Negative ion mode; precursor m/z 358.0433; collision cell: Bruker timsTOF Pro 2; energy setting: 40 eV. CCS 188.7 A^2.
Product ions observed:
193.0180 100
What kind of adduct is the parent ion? [M-H]-. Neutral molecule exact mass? 359.0495. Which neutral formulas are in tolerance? C10H19ClF4NO2PS (+1.9 ppm), C10H18Cl2F3NO5 (-2.3 ppm), C17H14ClN3O2S (+2.9 ppm), C10H16F2N3O5PS (-2.9 ppm); 133 CHNOPSFCl formulas within 10 ppm. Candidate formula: C17H14ClN3O2S. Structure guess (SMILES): COc1cccc(-c2nsc(NC(=O)c3cccc(C)c3Cl)n2)c1.
